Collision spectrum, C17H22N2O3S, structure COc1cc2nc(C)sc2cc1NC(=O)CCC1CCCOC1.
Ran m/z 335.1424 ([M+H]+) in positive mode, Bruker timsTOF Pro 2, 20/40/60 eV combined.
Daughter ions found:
95.0859 3 C7H11+
97.0652 15 C6H9O+
139.0094 2
141.0915 5 C8H13O2+
149.0299 2 C8H7NS+
151.0329 3 C7H7N2S+
152.0403 3 C7H8N2S+
164.0169 3 C8H6NOS+
165.0487 2 C8H9N2S+
165.9962 6
179.0300 3 C8H7N2OS+
180.0360 56 C8H8N2OS+
193.0440 6 C9H9N2OS+
195.0595 94 C9H11N2OS+
207.0233 35
235.0539 2 C11H11N2O2S+
335.1429 100 C17H23N2O3S+
